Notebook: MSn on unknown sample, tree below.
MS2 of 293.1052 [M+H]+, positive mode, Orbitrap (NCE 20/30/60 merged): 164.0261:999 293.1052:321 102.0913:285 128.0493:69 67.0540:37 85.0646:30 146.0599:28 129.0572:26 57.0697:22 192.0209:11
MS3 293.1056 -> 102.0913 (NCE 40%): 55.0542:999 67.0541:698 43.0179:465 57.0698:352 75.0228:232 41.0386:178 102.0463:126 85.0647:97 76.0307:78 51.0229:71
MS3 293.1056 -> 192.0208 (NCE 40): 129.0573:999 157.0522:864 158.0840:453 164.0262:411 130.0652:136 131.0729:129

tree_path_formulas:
C15H18ClN2O2+ -(C10H6ClNO)-> C5H12NO+
C15H18ClN2O2+ -(C5H11NO)-> C10H7ClNO+
Q: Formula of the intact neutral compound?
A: C15H17ClN2O2
Q: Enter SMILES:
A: O=C(Cc1c[nH]c2cc(Cl)ccc12)NCC1CCOC1
